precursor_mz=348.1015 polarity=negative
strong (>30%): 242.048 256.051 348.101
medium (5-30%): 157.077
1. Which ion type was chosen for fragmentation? [M-H]-
2. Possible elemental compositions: C14H21F2N3OS2 (-1.8 ppm), C19H16ClN5 (-1.9 ppm), C12H12F5N7 (+3.8 ppm), C16H16FN3O5 (+3.9 ppm); 43 CHNOPSFCl formulas within 5 ppm
3. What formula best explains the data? C19H16ClN5
4. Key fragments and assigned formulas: 256.051 C13H9ClN4-
5. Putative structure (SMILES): Cc1cc(NCc2cccnc2)n2ncc(-c3ccc(Cl)cc3)c2n1
6. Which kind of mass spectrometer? Orbitrap ID-X
7. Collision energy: NCE 45%
